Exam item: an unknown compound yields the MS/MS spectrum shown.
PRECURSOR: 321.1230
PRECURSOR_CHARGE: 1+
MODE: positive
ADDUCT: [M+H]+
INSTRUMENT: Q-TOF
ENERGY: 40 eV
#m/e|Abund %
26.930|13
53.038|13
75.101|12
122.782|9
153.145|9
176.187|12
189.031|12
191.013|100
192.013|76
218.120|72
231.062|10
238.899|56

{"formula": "C14H16F4N2O2", "name": "2-ethyl-2-{[4-fluoro-2-(trifluoromethyl)phenyl]formamido}butanamide", "smiles": "CCC(CC)(NC(=O)c1ccc(F)cc1C(F)(F)F)C(N)=O"}
